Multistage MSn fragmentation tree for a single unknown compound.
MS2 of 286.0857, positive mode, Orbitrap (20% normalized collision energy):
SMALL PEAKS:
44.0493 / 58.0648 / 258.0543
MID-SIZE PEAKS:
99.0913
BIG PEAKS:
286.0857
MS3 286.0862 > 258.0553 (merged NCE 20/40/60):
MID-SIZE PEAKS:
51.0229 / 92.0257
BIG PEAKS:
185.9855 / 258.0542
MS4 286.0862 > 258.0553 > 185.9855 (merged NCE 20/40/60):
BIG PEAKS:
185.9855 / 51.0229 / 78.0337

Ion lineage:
C11H16N3O4S+ -(C2H4)-> C9H12N3O4S+ -(C3H8N2)-> C6H4NO4S+
Q: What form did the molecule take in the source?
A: [M+H]+
Q: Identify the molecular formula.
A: C11H15N3O4S
Q: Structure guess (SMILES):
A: O=[N+]([O-])c1ccccc1S(=O)(=O)N1CCCNCC1
